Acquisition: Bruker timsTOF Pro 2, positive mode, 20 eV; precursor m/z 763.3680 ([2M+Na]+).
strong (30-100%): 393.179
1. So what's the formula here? C21H26N2O4
